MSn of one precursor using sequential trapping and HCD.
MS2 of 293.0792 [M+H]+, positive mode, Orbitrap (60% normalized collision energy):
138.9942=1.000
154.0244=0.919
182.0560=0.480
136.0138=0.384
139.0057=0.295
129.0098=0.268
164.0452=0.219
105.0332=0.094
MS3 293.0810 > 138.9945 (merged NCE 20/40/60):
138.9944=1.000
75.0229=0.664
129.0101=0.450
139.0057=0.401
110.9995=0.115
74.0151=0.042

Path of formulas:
C13H14ClN4O2+ -(C6H10N4O)-> C7H4ClO+
Empirical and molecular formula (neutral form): C13H13ClN4O2. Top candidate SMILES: CCn1cc(NC(=O)c2ccc(Cl)cc2)c(C(N)=O)n1.
